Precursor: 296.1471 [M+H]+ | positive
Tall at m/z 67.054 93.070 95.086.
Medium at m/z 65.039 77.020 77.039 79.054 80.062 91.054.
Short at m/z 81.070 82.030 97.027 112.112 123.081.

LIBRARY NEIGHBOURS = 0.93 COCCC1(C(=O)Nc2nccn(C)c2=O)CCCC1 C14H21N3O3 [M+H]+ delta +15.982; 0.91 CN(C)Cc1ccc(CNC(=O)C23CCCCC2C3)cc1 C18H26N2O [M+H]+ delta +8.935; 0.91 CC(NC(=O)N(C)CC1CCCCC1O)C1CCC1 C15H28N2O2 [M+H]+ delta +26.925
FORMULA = C13H20F3NO3
PRECURSOR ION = C13H21F3NO3+
SMILES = COC(=O)C1CCCCCC1NC(=O)CCC(F)(F)F
NAME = methyl 2-(4,4,4-trifluorobutanamido)cycloheptane-1-carboxylate
INSTRUMENT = Bruker timsTOF Pro 2
COLLISION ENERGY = 60 eV
CCS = 158.8
